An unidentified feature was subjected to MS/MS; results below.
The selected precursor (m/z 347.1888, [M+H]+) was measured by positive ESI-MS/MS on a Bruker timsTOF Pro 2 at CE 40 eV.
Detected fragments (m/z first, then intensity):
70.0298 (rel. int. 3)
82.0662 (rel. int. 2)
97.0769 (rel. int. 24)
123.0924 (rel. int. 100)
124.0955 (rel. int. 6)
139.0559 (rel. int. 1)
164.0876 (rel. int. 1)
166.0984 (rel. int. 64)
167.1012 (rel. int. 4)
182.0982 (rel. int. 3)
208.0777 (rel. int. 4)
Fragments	208.0777 C11H11FNO2+; 182.0982 C10H13FNO+; 97.0769 C5H9N2+
Formula	C18H23FN4O2
Rdbe	9
Smiles	Cc1nn(C)cc1C(C)NC(=O)N1CCOC(c2ccccc2F)C1
